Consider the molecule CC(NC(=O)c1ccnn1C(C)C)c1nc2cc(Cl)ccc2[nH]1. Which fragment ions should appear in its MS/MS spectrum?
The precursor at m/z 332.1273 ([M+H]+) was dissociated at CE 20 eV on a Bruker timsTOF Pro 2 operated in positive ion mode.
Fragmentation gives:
peak_list = [(95.025, 3), (137.072, 12), (179.038, 100), (273.054, 2), (290.081, 22), (332.128, 83)]
